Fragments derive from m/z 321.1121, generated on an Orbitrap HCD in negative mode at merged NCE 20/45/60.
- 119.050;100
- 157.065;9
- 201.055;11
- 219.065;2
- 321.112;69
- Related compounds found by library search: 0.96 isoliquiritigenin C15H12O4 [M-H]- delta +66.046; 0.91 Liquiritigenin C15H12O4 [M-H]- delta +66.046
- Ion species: [M-H]-
- Formula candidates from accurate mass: C7H21Cl2FN8O (-1.8 ppm), C10H20Cl2N8 (+1.8 ppm), C8H19ClN10S (-3.0 ppm), C20H18O4 (-3.5 ppm), C16H14N6O2 (+4.8 ppm); 31 CHNOPSFCl formulas within 5 ppm
- What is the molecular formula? C20H18O4
- Which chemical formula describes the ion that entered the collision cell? C20H17O4-
- Chemical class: Linear 1,3-diarylpropanoids
- Natural-product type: Shikimates and Phenylpropanoids / Flavonoids / Chalcones
- Library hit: Isobavachromene
- SMILES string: CC1(C)C=Cc2c(ccc(C(=O)C=Cc3ccc(O)cc3)c2O)O1
- Organism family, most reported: Moraceae
